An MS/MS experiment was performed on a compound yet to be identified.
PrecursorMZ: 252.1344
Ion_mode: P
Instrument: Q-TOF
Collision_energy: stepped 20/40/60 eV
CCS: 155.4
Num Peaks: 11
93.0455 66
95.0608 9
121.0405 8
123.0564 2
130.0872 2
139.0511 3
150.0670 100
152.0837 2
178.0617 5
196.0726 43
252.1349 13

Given [M+H]+, one obtains M = 252.1344 - 1.0073 = 251.1271 Da.
Candidates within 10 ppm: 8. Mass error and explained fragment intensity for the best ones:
C12H17N3O3 +0.5 ppm, 100%
C10H19F2N3S +1.4 ppm, 22%
C10H14FN7 -9.4 ppm, 31%
The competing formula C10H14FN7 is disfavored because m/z 150.0670, explained by C12H17N3O3 as C7H8N3O+, is not a subformula ion of it.
Top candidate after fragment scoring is C12H17N3O3 at +0.5 ppm with RDBE 6.
Product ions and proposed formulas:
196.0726 C8H10N3O3+, loss of C4H8
178.0617 C8H8N3O2+, loss of C4H10O
150.0670 C7H8N3O+, loss of C5H10O2
121.0405 C6H5N2O+, loss of C6H13NO2
95.0608 C5H7N2+, loss of C7H11NO3
93.0455 C5H5N2+, loss of C7H13NO3
Explained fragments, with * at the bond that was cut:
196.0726 *N(CC(=O)O)C(=O)c1ccnc(C)n1
178.0617 *C(=O)CN(*)C(=O)c1ccnc(C)n1
150.0670 *CN(*)C(=O)c1ccnc(C)n1
121.0405 *C(=O)c1ccnc(C)n1
Everything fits CCC(C)N(CC(=O)O)C(=O)c1ccnc(C)n1, a C12H17N3O3 molecule.
FYI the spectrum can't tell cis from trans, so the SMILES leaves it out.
